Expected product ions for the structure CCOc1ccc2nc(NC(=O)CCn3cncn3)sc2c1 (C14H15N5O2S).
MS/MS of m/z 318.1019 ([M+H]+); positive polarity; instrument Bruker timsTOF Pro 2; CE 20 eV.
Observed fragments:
124.051 12
195.059 14
207.059 7
249.070 100
251.068 6
318.102 10
